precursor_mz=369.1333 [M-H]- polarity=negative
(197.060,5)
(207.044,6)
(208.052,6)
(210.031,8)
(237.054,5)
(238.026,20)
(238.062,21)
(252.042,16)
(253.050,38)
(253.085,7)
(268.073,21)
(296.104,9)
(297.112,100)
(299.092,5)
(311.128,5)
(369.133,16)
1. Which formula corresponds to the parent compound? C21H22O6
2. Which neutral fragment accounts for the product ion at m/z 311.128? C2H2O2
3. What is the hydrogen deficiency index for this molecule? 11
4. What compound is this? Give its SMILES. CCOc1cc2c(C(=O)O)cc3ccc(OC)c(OCC)c3c2cc1OC
5. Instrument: Orbitrap ID-X
6. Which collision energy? merged NCE 20/30/60
